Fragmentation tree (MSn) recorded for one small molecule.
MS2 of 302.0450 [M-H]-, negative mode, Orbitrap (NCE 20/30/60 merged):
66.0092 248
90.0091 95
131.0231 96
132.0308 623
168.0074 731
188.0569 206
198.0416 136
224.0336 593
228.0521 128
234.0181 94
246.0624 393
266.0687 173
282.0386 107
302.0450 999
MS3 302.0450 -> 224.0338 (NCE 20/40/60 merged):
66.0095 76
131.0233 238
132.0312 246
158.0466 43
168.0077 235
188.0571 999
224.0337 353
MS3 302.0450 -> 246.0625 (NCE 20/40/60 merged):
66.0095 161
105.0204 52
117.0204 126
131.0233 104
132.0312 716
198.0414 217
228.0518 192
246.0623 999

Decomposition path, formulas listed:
C10H10ClFN5O3- -(C2H3FO2)-> C8H7ClN5O-
C10H10ClFN5O3- -(ClFH2)-> C10H8N5O3-
{"formula": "C10H11ClFN5O3", "smiles": "Clc1nc(N)c2ncn(C3OC(CO)C(O)C3F)c2n1", "name": "Clofarabine"}
